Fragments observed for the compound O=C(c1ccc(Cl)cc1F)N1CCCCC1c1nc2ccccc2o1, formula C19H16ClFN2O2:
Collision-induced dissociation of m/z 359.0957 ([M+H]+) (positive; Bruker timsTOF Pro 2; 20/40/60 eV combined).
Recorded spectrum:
strong (>30%): 156.9859 [C7H3ClFO+]
medium (5-30%): 128.9911 [C6H3ClF+] 226.0433 [C11H10ClFNO+] 240.0587 [C12H12ClFNO+] 359.0962 [C19H17ClFN2O2+]
weak (<5%): 120.0449 [C7H6NO+] 186.0918 [C12H12NO+] 276.0225
